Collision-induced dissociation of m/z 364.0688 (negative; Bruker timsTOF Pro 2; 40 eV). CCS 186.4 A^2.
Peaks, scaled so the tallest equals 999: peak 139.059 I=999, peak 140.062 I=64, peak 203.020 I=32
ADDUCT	[M-H]-
NEUTRAL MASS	365.0756
FORMULA	C17H19NO4S2
FRAGMENTS	203.020 C8H11O2S2-, 139.059 C8H11S-
SMILES	CC(C)(C)c1ccc(S(=O)(=O)N2c3ccccc3CC2C(=O)O)s1
